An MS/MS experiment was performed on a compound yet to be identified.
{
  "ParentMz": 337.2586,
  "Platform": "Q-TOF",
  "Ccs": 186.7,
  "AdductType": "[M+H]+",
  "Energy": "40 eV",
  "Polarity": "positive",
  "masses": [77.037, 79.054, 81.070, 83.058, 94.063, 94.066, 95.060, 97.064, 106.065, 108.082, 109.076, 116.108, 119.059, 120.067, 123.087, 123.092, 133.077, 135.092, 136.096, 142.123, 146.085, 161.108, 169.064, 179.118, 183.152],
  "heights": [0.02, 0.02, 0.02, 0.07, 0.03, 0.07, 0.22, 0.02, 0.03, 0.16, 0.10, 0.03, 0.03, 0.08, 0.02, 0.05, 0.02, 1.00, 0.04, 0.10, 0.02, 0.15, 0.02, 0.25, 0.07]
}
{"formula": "C18H32N4O2", "smiles": "Cn1cc(C2OCCCC2CNCCN2CCOC(C)(C)C2)cn1"}
